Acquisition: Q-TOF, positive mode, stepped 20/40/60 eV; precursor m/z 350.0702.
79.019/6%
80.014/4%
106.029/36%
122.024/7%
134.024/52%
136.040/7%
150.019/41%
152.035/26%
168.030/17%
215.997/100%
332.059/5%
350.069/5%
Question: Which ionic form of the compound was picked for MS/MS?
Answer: [M+H]+
Question: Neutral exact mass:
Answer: 349.0620
Question: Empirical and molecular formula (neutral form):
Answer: C16H15NO6S
Question: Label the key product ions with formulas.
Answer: 332.059 C16H14NO5S+; 215.997 C7H6NO5S+; 152.035 C7H6NO3+; 150.019 C7H4NO3+; 136.040 C7H6NO2+; 134.024 C7H4NO2+; 122.024 C6H4NO2+; 106.029 C6H4NO+
Question: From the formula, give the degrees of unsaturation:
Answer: 10
Question: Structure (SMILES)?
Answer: O=C(O)c1ccc(NS(=O)(=O)c2ccc3c(c2)CCCO3)cc1O
Question: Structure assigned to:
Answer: 4-(3,4-dihydro-2H-1-benzopyran-6-sulfonamido)-2-hydroxybenzoic acid
